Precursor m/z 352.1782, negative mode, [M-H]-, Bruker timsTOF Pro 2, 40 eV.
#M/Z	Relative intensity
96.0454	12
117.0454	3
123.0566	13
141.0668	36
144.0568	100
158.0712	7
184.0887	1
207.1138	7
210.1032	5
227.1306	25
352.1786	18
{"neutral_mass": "353.1852", "candidate_formulas": "C19H23N5O2 (+0.9 ppm), C11H24F5N5O2 (+1.3 ppm), C15H28FNO7 (+1.4 ppm), C13H29Cl2N7 (-1.9 ppm); 33 CHNOPSFCl formulas within 10 ppm", "formula": "C19H23N5O2", "fragments": "227.1306 C13H15N4-; 144.0568 C8H6N3-; 141.0668 C6H9N2O2-", "smiles": "C1(=O)CCCC(C(=O)NC2CCCN(c3cnc4ccccc4n3)C2)N1"}
